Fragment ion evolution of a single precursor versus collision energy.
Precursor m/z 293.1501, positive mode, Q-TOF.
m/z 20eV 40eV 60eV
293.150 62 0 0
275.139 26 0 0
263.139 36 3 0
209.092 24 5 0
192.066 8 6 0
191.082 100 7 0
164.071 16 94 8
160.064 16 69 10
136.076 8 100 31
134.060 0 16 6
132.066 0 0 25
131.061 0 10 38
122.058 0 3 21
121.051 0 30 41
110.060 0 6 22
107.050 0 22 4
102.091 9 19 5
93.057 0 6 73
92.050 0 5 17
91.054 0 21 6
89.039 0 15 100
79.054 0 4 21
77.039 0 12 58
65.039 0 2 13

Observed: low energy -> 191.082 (C10H11N2O2+) base peak; high energy -> 89.039 (C7H5+) base peak.
adduct	[M+H]+
fragments	275.139 C15H19N2O3+, 263.139 C14H19N2O3+, 209.092 C10H13N2O3+, 191.082 C10H11N2O2+, 160.064 C9H8N2O+, 110.060 C6H8NO+, 107.050 C7H7O+, 91.054 C7H7+
formula	C15H20N2O4
smiles	COc1cc(CO)ccc1OCc1noc(C(C)(C)C)n1
